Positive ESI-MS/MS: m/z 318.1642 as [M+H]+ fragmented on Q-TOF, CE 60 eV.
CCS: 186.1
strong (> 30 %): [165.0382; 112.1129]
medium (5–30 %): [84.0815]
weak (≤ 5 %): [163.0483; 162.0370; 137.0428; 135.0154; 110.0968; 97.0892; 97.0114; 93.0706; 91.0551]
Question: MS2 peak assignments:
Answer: 112.1129 C7H14N+; 110.0968 C7H12N+; 84.0815 C5H10N+
Question: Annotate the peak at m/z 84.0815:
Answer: C5H10N+
Question: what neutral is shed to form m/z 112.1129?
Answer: C10H10N2OS
Question: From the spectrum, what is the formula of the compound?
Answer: C17H23N3OS
Question: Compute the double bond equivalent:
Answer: 8
Question: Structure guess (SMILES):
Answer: c1(CN(CC)CC2CC2)nnc(-c2cc3c(s2)CCCC3)o1
